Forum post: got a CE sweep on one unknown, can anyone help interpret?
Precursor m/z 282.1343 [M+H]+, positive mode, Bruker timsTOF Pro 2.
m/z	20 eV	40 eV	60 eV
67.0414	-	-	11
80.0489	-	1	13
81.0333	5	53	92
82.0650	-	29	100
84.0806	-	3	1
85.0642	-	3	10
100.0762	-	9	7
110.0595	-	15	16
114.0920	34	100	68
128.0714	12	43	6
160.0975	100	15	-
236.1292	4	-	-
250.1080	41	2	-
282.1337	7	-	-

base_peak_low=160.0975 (C7H14NO3+); base_peak_high=82.0650 (C5H8N+)
1. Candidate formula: C14H19NO5
2. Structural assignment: COCC1(C(=O)O)CCCN1C(=O)CCc1ccco1
